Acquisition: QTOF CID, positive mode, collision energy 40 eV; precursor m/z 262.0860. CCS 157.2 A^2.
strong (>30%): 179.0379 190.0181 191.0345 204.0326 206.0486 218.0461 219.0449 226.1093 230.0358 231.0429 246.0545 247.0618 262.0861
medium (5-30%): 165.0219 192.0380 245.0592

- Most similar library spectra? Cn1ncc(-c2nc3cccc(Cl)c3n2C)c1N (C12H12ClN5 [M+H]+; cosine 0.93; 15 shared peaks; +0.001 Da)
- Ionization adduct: [M+H]+
- Neutral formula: C12H12ClN5
- Loss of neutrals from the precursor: CH3 (a methyl radical) to 247.0618
- Output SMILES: Cn1ncc(-c2nc3cc(Cl)ccc3n2C)c1N
